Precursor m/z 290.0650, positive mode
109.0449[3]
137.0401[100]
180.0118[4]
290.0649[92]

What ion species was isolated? [M+H-NH3]+
Molecular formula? C15H15FN2O2S
For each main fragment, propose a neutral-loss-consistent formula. 180.0118 C8H6NO2S+; 137.0401 C8H6FO+
Structural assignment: Cc1ccc(F)cc1C(=O)Nc1sc(C)c(C)c1C(N)=O
MS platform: Bruker timsTOF Pro 2
Which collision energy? 20 eV
CCS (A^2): 161.8
